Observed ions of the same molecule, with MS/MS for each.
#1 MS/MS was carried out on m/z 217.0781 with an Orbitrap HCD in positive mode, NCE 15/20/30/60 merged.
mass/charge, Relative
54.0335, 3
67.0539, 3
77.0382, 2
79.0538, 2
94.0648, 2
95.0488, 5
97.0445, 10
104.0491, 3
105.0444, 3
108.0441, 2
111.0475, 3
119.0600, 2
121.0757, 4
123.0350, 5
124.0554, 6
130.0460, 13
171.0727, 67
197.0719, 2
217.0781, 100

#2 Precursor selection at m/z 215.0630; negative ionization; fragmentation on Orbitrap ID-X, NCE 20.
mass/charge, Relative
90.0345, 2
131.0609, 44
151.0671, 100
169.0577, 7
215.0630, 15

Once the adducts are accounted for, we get 216.0708 from 217.0781 as [M+H]+; 216.0703 from 215.0630 as [M-H]-.
formula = C9H10F2N2O2
fragments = from the [M+H]+ precursor, 171.0727 C8H9F2N2+, 124.0554 C7H7FN+, 123.0350 C6H4FN2+, 121.0757 C7H9N2+, 104.0491 C7H6N+
smiles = c12c(c(C(F)F)nn1CC(=O)O)CCC2
